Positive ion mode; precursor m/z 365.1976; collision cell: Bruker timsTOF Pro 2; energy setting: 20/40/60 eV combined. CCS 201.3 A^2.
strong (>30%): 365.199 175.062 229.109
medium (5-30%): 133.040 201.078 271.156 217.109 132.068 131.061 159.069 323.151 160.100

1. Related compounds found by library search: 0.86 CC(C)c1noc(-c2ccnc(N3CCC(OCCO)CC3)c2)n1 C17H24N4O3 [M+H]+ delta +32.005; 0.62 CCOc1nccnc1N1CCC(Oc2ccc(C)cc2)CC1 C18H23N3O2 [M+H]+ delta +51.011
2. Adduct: [M+H]+
3. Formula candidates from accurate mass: C12H26FN8O2P (+0.8 ppm), C21H24N4O2 (+1.1 ppm), C19H29N2O3P (-3.4 ppm), C10H26F2N6O6 (+5.9 ppm), C18H28N4O2S (-8.2 ppm); 50 CHNOPSFCl formulas within 10 ppm
4. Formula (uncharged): C21H24N4O2
5. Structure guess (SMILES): CC(C)c1noc(-c2ccnc(N3CCC(Oc4ccccc4)CC3)c2)n1
